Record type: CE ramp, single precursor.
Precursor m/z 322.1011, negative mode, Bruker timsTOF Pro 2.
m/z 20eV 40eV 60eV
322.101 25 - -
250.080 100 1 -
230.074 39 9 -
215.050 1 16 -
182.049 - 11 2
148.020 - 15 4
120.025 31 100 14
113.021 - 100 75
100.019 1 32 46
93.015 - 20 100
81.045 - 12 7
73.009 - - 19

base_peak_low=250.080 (C12H10F2N3O-); base_peak_high=93.015 (C6H2F-)
Question: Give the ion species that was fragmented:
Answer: [M-H]-
Question: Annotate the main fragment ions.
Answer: 250.080 C12H10F2N3O-; 230.074 C12H9FN3O-; 148.020 C8H3FNO-; 120.025 C7H3FN-; 113.021 C6H3F2-; 93.015 C6H2F-; 81.045 C4H5N2-; 73.009 C6H-
Question: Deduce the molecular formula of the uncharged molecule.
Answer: C15H15F2N3O3
Question: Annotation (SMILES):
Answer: Cn1cc(C(=O)N(CCC(=O)O)Cc2cccc(F)c2F)cn1
